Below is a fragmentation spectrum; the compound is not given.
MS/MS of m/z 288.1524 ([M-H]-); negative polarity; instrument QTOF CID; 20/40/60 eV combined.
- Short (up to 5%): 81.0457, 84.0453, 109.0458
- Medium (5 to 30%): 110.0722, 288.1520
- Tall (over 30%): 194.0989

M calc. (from [M-H]-): 288.1524 + 1.0073 = 289.1597 Da
Accurate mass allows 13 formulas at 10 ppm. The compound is C16H20FN3O (+2.2 ppm, 8 rings plus double bonds).
Identify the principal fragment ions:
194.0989 C11H13FNO-, loss of C5H6N2
110.0722 C5H8N3-, loss of C11H11FO
109.0458 C7H6F-, loss of C9H13N3O
Fragment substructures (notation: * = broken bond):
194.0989 *NC(=O)CC(C)Cc1cccc(F)c1
110.0722 *NCc1nc(C)c[nH]1
109.0458 *Cc1cccc(F)c1
The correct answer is 4-(3-fluorophenyl)-3-methyl-N-[(4-methyl-1H-imidazol-2-yl)methyl]butanamide, C16H20FN3O, SMILES Cc1c[nH]c(CNC(=O)CC(C)Cc2cccc(F)c2)n1.
